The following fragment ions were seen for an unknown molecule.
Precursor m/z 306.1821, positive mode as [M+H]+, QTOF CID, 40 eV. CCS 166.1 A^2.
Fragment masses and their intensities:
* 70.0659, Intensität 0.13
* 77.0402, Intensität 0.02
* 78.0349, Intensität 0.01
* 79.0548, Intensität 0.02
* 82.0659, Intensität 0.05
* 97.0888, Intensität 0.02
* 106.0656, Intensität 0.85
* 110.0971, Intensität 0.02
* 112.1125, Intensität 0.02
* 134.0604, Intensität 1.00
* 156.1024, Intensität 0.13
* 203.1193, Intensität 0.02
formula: C16H23N3O3
groups: carboxylic acid; amide; tertiary amine; pyridine
smiles: CCN(CC(=O)O)C1CC(NC(=O)CCc2ccncc2)C1
